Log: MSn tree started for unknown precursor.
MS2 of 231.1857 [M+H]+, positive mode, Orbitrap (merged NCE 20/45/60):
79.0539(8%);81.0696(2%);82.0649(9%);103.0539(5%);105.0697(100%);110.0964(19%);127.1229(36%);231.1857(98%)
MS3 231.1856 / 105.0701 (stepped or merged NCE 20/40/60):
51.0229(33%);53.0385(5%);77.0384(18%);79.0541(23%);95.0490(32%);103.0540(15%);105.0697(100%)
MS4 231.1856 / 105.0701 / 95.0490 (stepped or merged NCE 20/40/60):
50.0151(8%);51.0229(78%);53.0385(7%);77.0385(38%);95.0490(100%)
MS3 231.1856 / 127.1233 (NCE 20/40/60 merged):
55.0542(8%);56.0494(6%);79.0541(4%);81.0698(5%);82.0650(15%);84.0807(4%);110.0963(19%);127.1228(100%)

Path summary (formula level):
C15H23N2+, minus C7H14N2 gives C8H9+
C15H23N2+, minus C8H8 gives C7H15N2+
What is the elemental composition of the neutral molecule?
C15H22N2
Annotated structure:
CC(NC1CN2CCC1CC2)c1ccccc1
Proper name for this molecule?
(R)-N-((S)-1-phenylethyl)quinuclidin-3-amine
